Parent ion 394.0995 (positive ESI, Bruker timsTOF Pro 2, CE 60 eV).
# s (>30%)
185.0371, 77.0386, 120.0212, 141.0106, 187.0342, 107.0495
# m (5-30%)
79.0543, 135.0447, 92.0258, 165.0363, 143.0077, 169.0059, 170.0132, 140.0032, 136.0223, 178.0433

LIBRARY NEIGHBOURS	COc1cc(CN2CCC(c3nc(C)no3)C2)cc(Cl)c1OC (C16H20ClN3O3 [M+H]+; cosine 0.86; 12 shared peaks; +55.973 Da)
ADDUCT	[M+H]+
CANDIDATE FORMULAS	C16H14ClF2N7O (+1.5 ppm), C18H20ClN3O3S (+2.1 ppm), C12H21ClN7O2PS (+4.7 ppm), C12H20F4N3O3PS (+5.9 ppm); 167 CHNOPSFCl formulas within 10 ppm
FORMULA	C18H20ClN3O3S
FRAGMENTS	185.0371 C9H10ClO2+; 141.0106 C7H6ClO+; 77.0386 C6H5+
SMILES	COc1cc(CNc2cc(-c3cccs3)nn2CCO)cc(Cl)c1OC
